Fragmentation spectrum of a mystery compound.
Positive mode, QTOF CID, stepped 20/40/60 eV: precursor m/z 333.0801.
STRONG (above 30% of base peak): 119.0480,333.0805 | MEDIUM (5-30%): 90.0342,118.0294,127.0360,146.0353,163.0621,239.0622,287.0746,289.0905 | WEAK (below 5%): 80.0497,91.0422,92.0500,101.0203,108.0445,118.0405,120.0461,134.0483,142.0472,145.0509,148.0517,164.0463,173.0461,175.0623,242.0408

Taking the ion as [M+H]+, the neutral mass is 333.0801 - 1.0073 = 332.0728 Da.
Candidate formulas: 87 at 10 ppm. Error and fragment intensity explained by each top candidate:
C10H8N10O4 -0.5 ppm, 100%
C12H11F3N4O4 -1.3 ppm, 100%
C15H10F2N4O3 +2.2 ppm, 100%
C13H15F2N2O4P -2.8 ppm, 100%
C15H13FN4O2S -4.5 ppm, 100%
The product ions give C15H10F2N4O3 and C10H8N10O4 the same support; formula: C15H10F2N4O3 (+2.2 ppm, RDBE 12).
Interpreting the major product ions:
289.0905 C14H11F2N4O+, loss of carbon dioxide (CO2)
287.0746 C14H9F2N4O+, loss of formic acid (or H2O + CO) (CH2O2)
146.0353 C7H4N3O+, loss of C8H7F2NO2
142.0472 C7H6F2N+, loss of C8H5N3O3
127.0360 C7H5F2+, loss of C8H6N4O3
Bond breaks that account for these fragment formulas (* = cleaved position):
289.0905 *C(NC(=O)c1ccc2[nH]nnc2c1)c1cc(F)ccc1F
287.0746 *C(NC(=O)c1ccc2[nH]nnc2c1)c1cc(F)ccc1F
146.0353 *C(=O)c1ccc2[nH]nnc2c1
142.0472 *NC(*)c1cc(F)ccc1F
Assigned: 2-[(1H-1,2,3-benzotriazol-5-yl)formamido]-2-(2,5-difluorophenyl)acetic acid / C15H10F2N4O3 / O=C(O)C(NC(=O)c1ccc2[nH]nnc2c1)c1cc(F)ccc1F
